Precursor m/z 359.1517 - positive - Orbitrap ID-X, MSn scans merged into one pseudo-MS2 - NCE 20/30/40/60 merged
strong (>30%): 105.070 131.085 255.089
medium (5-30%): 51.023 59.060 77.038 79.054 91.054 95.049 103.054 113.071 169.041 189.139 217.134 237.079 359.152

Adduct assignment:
[M+H]+
Monoisotopic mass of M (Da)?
358.1448
Suggest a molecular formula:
C20H23ClN2O2
Major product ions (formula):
255.089 C12H16ClN2O2+, 169.041 C9H10ClO+, 131.085 C10H11+, 105.070 C8H9+, 91.054 C7H7+, 79.054 C6H7+, 77.038 C6H5+, 51.023 C4H3+
Substructures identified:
amide; benzene ring; aryl chloride
Annotated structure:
c1ccccc1C(C)CC=NNC(=O)C(C)Oc1ccc(Cl)c(C)c1
